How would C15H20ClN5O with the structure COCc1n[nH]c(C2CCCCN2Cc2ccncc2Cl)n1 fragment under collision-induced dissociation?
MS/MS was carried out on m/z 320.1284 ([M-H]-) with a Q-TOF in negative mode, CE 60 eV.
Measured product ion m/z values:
94.040 2 C4H4N3-
96.057 3 C4H6N3-
103.031 4 C6H3N2-
106.040 38 C5H4N3-
107.049 10
108.055 21 C5H6N3-
117.046 4 C7H5N2-
120.056 5 C6H6N3-
121.066 3
126.013 3 C6H5ClN-
130.055 4
132.058 3
133.065 3
137.047 18 C5H5N4O-
138.067 100 C6H8N3O-
143.062 7 C9H7N2-
149.095 4
151.075 10
207.122 3
CCS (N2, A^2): 200.9
